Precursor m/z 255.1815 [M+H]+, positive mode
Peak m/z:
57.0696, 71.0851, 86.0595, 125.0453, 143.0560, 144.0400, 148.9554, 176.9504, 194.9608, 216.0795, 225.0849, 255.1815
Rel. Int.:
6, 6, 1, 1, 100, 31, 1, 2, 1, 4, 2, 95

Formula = C12H22N4O2
Fragments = 143.0560 C4H7N4O2+, 71.0851 C5H11+, 57.0696 C4H9+
Groups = amide
Smiles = CCCCC(CC)CNC(=O)c1nn(C)c(=O)[nH]1
Instrument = Orbitrap ID-X
Collision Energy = NCE 20
